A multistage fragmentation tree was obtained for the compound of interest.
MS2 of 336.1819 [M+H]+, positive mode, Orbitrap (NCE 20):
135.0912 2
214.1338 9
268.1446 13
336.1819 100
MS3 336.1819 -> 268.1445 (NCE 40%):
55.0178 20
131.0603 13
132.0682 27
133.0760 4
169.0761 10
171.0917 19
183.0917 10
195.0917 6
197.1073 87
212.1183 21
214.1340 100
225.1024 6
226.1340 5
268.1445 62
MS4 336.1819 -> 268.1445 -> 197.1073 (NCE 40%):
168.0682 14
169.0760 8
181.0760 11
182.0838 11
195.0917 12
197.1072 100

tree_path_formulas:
C19H22N5O+ -(C3H4N2)-> C16H18N3O+ -(C3H5NO)-> C13H13N2+
{"formula": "C19H21N5O", "smiles": "O=C(C(C)n1cccn1)N1CCC(c2ccc3cccnc3n2)CC1", "name": "1-[4-(1,8-naphthyridin-2-yl)piperidin-1-yl]-2-(1H-pyrazol-1-yl)propan-1-one"}
